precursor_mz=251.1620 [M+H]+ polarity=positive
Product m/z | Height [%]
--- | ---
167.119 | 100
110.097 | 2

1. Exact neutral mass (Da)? 250.1542
2. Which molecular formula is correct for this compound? C11H18N6O
3. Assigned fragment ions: 167.119 C9H15N2O+
4. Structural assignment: CN1CC2C(CCCN2Cc2nnnn2C)C1=O
5. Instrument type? Bruker timsTOF Pro 2
6. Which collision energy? 20 eV
7. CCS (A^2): 207.7
